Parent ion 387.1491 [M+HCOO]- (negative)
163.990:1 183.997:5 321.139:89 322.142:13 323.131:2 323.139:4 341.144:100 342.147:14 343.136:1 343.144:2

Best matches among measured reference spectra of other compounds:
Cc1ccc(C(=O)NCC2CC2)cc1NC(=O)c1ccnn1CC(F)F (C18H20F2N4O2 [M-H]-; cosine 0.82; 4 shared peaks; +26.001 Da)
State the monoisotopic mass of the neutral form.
342.1510
Candidate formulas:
C17H24ClFN2O2 (-0.4 ppm), C15H29ClFO3P (-5.2 ppm), C14H28Cl2N2O3 (+9.3 ppm); 54 CHNOPSFCl formulas within 10 ppm
Give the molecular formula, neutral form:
C17H24ClFN2O2
Which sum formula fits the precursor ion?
C18H25ClFN2O4-
In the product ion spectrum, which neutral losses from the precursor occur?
CH2O2 (formic acid from the adduct) to 341.144
Groups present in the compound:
alcohol; urea; benzene ring; piperidine; aryl fluoride; aryl chloride
Any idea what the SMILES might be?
CC(C)C1(CO)CCCN(C(=O)NCc2ccc(Cl)cc2F)C1
Which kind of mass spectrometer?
Bruker timsTOF Pro 2
CE:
20 eV
Collision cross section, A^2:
190.9
